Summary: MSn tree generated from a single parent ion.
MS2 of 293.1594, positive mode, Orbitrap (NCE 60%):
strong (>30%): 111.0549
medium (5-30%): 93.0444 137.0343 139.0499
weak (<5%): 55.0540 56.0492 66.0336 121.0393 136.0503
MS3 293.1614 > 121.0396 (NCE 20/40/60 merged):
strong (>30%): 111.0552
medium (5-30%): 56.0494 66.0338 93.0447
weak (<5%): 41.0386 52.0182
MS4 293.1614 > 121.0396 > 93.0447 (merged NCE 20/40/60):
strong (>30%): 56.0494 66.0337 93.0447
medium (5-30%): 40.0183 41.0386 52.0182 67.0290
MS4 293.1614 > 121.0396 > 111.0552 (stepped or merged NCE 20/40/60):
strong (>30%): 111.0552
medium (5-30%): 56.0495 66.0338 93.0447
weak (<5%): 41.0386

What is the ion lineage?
C14H21N4O3+ -(C8H16N2O2)-> C6H5N2O+ -(CO)-> C5H5N2+
1. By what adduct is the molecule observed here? [M+H]+
2. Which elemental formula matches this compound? C14H20N4O3
3. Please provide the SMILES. c1(C(N)=O)ccc(NC(=O)NC2CCOC(C)(C)C2)cn1
